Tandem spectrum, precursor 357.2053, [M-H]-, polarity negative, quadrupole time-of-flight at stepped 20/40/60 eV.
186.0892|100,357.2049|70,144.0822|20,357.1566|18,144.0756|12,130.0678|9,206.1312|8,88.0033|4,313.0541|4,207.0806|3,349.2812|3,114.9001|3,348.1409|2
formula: C18H26N6O2
fragments: 206.1312 C11H16N3O-
groups: amide; pyrazole
smiles: CCc1nn(C)cc1NC(=O)c1cnn(CC(=O)NC2CCCCC2)c1
name: 1-[(cyclohexylcarbamoyl)methyl]-N-(3-ethyl-1-methyl-1H-pyrazol-4-yl)-1H-pyrazole-4-carboxamide
